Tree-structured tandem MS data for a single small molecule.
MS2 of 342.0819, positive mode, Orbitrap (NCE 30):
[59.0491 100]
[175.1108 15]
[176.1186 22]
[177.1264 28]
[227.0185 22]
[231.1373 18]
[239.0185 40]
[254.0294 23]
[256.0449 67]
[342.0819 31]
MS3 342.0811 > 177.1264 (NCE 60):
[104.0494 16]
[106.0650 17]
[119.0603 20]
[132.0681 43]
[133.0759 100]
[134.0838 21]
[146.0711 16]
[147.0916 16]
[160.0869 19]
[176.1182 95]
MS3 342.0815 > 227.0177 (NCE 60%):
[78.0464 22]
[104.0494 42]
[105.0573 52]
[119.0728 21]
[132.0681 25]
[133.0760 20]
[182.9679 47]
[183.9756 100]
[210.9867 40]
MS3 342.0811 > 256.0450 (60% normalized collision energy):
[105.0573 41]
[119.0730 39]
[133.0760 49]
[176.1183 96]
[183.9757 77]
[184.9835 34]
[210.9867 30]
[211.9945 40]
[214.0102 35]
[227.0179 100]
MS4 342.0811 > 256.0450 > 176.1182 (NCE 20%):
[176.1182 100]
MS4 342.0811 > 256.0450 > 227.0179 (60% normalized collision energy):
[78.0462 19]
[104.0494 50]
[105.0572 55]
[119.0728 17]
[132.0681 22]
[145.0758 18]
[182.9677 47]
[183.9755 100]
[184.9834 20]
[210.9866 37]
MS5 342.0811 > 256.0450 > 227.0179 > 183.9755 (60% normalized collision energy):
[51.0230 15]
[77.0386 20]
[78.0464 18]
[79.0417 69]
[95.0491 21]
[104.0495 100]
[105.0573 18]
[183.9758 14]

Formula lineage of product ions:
C14H21BrN3O2+ -(C5H9NO2)-> C9H12BrN2+
C14H21BrN3O2+ -(C4H6O2)-> C10H15BrN3+ -(BrH)-> C10H14N3+
C14H21BrN3O2+ -(C4H6O2)-> C10H15BrN3+ -(CH3N)-> C9H12BrN2+ -(C2H5N)-> C7H7BrN+
{"adduct": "[M+H]+", "formula": "C14H20BrN3O2", "smiles": "COC(C)C(=O)N1CCc2c(Br)cnc(N(C)C)c2C1", "name": "1-[5-bromo-8-(dimethylamino)-1,2,3,4-tetrahydro-2,7-naphthyridin-2-yl]-2-methoxypropan-1-one"}
